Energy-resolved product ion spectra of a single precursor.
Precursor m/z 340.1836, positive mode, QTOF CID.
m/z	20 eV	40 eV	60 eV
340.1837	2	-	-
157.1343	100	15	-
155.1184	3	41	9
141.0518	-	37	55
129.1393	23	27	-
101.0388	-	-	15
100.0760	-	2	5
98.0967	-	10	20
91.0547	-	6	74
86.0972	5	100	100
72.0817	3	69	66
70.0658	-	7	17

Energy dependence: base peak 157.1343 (C8H17N2O+) at low CE -> 86.0972 (C5H12N+) at high CE.
Adduct: [M+H]+
Fragments: 157.1343 C8H17N2O+; 155.1184 C8H15N2O+; 141.0518 C8H7F2+; 129.1393 C7H17N2+; 101.0388 C8H5+; 98.0967 C6H12N+; 91.0547 C7H7+; 86.0972 C5H12N+
Formula: C17H23F2N3O2
Name: N-{[4-(difluoromethyl)phenyl]methyl}-3-oxo-4-propyl-1,4-diazepane-1-carboxamide
Smiles: CCCN1CCCN(C(=O)NCc2ccc(C(F)F)cc2)CC1=O
